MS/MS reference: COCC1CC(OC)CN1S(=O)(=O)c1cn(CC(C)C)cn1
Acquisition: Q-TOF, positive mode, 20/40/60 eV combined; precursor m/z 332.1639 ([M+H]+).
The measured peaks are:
| m/z | rel. int. | ion |
|---|---|---|
| 332.1646 | 100 | C14H26N3O4S+ |
| 300.1377 | 47 | C13H22N3O3S+ |
| 236.1764 | 24 |  |
| 204.1504 | 21 |  |
| 171.0596 | 19 | C7H11N2OS+ |
| 98.0607 | 18 | C5H8NO+ |
| 113.0844 | 16 | C6H11NO+ |
| 187.0543 | 10 | C7H11N2O2S+ |
CCS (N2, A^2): 175.6
